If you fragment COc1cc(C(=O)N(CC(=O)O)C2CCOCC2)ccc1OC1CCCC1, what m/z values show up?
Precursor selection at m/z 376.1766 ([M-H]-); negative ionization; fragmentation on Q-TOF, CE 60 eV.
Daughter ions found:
5-30%	108.022; 176.084; 247.085
above 30% of base peak	107.014; 122.038; 136.017; 163.028; 178.051
CCS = 199.2
